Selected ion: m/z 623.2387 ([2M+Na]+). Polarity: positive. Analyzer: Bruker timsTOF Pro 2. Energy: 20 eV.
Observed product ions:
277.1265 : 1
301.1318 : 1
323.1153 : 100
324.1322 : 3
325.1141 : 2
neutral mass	300.1256
formula	C12H20N4O3S
rdbe	5
